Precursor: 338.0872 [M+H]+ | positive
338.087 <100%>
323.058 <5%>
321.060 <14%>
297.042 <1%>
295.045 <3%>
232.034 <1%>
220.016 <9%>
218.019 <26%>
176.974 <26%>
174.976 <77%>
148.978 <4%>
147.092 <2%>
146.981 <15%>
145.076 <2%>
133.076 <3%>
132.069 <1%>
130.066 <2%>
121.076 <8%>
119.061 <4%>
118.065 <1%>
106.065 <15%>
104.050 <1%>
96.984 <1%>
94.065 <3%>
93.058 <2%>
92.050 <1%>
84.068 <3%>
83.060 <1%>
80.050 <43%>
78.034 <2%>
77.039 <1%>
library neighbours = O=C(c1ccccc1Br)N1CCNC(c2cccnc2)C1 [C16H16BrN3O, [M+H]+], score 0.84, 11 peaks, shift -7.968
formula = C16H14ClF2N3O
fragments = 218.019 C9H7ClF2NO+, 174.976 C7H2ClF2O+, 146.981 C6H2ClF2+, 106.065 C7H8N+, 80.050 C5H6N+
smiles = c1ccc(C2CN(C(=O)c3cc(F)c(Cl)cc3F)CCN2)cn1
instrument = Bruker timsTOF Pro 2
collision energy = stepped 20/40/60 eV
ccs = 174.8
